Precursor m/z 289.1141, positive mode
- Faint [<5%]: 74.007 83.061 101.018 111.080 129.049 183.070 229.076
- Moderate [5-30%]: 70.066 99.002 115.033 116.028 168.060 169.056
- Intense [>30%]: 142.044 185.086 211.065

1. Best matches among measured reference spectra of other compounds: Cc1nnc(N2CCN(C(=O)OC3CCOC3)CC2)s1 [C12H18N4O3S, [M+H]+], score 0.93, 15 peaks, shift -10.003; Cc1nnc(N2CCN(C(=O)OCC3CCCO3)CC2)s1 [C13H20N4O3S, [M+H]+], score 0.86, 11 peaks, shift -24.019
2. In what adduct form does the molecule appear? [M+H]+
3. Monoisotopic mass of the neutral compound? 288.1056
4. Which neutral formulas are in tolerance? C10H16N4O6 (-0.6 ppm), C13H21ClN2OS (+1.8 ppm), C8H16ClF3N6 (-3.1 ppm), C9H11F3N8 (+3.3 ppm), C11H17FN4O2S (+4.2 ppm); 37 CHNOPSFCl formulas within 10 ppm
5. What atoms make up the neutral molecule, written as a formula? C11H17FN4O2S
6. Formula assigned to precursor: C11H18FN4O2S+
7. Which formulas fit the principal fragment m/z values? 185.086 C7H13N4S+; 168.060 C7H10N3S+; 142.044 C5H8N3S+
8. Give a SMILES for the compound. C(=O)(OCCCF)N1CCN(c2nnc(C)s2)CC1
9. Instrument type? Bruker timsTOF Pro 2
10. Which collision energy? 40 eV
